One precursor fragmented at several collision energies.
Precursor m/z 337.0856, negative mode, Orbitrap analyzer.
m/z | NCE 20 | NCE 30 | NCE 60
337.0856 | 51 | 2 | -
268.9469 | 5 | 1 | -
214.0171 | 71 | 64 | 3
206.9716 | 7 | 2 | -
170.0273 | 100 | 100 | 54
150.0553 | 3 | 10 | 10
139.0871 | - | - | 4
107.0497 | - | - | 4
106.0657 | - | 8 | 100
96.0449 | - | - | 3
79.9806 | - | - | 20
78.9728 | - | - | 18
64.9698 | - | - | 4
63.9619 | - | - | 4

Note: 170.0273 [C7H8NO2S-] is the top peak at low CE, replaced by 106.0657 [C7H8N-] once the energy is high.
ADDUCT: [M-H]-
FORMULA: C15H18N2O5S
SMILES: Cc1cc(C(=O)O)ccc1S(=O)(=O)NC(C)c1c(C)noc1C
